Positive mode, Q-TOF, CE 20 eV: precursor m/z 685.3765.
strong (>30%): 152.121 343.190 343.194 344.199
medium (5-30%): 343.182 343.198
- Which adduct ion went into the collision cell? [2M+H]+
- Molecular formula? C19H23FN4O
- Determine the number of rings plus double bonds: 10
- Report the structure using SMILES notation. O=C(NCC1(c2cccc(F)c2)CC1)N1CCCCC1c1cc[nH]n1
